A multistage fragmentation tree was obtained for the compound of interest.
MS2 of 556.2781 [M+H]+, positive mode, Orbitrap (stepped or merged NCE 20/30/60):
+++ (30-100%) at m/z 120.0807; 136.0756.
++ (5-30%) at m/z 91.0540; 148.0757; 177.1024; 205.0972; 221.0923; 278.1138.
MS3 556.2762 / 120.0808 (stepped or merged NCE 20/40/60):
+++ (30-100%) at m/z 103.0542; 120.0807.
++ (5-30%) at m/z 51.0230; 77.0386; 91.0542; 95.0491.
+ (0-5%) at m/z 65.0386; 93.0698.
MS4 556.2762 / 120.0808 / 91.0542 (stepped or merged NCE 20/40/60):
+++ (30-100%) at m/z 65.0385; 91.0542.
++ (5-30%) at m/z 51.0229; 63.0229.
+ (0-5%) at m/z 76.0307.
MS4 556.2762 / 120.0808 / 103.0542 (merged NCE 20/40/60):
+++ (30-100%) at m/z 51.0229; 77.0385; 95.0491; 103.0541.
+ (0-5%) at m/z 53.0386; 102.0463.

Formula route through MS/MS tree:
C28H38N5O7+, minus C20H28N4O7 gives C8H10N+, minus CH3N gives C7H7+
C28H38N5O7+, minus C20H28N4O7 gives C8H10N+, minus H3N gives C8H7+
Q: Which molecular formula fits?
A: C28H37N5O7
Q: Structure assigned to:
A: Leu-enkephalin
Q: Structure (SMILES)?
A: CC(C)CC(NC(=O)C(Cc1ccccc1)NC(=O)CNC(=O)CNC(=O)C(N)Cc1ccc(O)cc1)C(=O)O
Q: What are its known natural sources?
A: Mytilus edulis
